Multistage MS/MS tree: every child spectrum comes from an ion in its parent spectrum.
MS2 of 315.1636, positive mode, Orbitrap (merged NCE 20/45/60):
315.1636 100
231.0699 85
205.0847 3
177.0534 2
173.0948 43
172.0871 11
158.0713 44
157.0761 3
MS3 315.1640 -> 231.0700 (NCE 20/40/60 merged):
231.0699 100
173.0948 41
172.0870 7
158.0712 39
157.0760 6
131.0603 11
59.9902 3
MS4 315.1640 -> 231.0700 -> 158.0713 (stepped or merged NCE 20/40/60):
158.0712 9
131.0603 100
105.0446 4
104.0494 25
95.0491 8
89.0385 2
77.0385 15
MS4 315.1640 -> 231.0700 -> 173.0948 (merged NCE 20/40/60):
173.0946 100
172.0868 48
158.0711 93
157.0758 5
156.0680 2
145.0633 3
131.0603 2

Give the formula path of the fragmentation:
C17H23N4S+ -(C6H12)-> C11H11N4S+
Q: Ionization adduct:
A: [M+H]+
Q: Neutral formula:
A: C17H22N4S
Q: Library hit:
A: 8-ethyl-3-(hexylsulfanyl)-5H-[1,2,4]triazino[5,6-b]indole
Q: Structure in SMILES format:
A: CCCCCCSc1nnc2c(n1)[nH]c1ccc(CC)cc12
